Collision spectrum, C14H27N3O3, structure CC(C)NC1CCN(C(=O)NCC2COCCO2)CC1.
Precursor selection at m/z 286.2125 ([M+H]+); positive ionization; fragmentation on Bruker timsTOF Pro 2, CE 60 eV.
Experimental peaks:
{80.050, 0.03} {81.033, 0.04} {82.029, 0.03} {82.065, 0.23} {84.081, 1.00} {99.044, 0.24} {99.056, 0.84} {124.111, 0.02} {127.088, 0.14} {141.103, 0.13}
